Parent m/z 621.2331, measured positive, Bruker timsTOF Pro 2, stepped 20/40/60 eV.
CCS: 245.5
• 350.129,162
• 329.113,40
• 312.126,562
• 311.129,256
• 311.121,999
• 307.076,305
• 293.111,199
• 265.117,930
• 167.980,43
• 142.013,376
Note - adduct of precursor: [2M+H]+
Which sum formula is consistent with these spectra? C15H16F2N2O3
How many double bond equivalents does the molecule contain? 8
